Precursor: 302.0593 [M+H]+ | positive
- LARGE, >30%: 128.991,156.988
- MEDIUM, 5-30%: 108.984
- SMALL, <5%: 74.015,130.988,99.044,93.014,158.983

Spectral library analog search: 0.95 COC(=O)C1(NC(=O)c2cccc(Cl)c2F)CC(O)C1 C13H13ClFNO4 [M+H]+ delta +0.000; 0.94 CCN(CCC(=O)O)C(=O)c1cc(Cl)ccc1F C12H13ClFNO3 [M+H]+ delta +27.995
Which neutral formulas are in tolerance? C13H13ClFNO4 (+1.0 ppm), C10H14ClF2NO5 (-2.8 ppm), C19H8FNO2 (-6.3 ppm); 54 CHNOPSFCl formulas within 10 ppm
What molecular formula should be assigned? C13H13ClFNO4
Common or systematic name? 4-(5-chloro-2-fluorobenzamido)oxane-4-carboxylic acid
Assigned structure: O=C(NC1(C(=O)O)CCOCC1)c1cc(Cl)ccc1F
Instrument: Bruker timsTOF Pro 2
CE: 60 eV
Collision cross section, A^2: 161.9
